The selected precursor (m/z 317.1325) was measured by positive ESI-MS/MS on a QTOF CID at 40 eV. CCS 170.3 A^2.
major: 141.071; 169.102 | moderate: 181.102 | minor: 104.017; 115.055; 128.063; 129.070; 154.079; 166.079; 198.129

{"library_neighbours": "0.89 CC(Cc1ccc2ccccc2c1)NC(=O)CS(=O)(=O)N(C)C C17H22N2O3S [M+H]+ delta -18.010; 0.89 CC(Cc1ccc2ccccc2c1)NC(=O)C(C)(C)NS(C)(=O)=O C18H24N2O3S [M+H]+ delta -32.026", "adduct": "[M+H]+", "neutral_mass": "316.1245", "formula": "C17H20N2O2S", "fragments": "169.102 C13H13+, 141.071 C11H9+, 104.017 C3H6NOS+", "smiles": "CC(Cc1ccc2ccccc2c1)NC(=O)CSCC(N)=O"}
